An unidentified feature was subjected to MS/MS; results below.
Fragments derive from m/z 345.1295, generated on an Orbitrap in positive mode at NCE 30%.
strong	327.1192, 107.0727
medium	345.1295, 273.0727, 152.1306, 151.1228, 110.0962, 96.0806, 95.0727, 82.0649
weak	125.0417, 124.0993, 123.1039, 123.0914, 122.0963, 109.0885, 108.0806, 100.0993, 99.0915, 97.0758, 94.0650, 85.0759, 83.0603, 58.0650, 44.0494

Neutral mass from [M+H]+: 345.1295 - 1.0073 = 344.1222 Da.
formula_candidates=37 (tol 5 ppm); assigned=C15H24N2O3S2; error=-1.8 ppm; rdbe=5
Explaining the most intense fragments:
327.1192 C15H23N2O2S2+, loss of water (H2O)
152.1306 C9H16N2+, loss of C6H9O3S2
151.1228 C9H15N2+, loss of C6H10O3S2
107.0727 C7H9N+, loss of C8H16NO3S2
96.0806 C6H10N+, loss of C9H15NO3S2
95.0727 C6H9N+, loss of C9H16NO3S2
82.0649 C5H8N+, loss of C10H17NO3S2
Suggested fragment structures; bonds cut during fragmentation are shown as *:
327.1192 *C(CN1CCN(S(=O)(=O)c2ccc(CC)s2)CC1)C1CC1
152.1306 *C(CN1CCN(*)CC1)C1CC1
151.1228 *C(CN1CCN(*)CC1)C1CC1
Confirmed: CCc1ccc(S(=O)(=O)N2CCN(CC(O)C3CC3)CC2)s1 (C15H24N2O3S2).
